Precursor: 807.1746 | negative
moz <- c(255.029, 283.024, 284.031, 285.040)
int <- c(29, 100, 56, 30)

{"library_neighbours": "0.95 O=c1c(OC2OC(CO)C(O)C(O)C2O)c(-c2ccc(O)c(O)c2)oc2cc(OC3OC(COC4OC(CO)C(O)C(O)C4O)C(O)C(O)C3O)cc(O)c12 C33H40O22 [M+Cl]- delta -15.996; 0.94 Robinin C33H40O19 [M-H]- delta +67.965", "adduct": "[M+Cl]-", "formula": "C33H40O21", "class": "Phenylpropanoids and polyketides > Flavonoids", "np_class": "Shikimates and Phenylpropanoids > Flavonoids > Flavonols", "smiles": "O=c1c(OC2OC(CO)C(O)C(O)C2OC2OC(CO)C(O)C(O)C2O)c(-c2ccc(O)cc2)oc2cc(OC3OC(CO)C(O)C(O)C3O)cc(O)c12", "name": "Kaempferol 3-sophoroside-7-glucoside", "reported_from": "Equisetum ramosissimum, Crocus sativus, Brassica napus, among others", "instrument": "Orbitrap ID-X", "collision_energy": "merged NCE 15/20/60"}
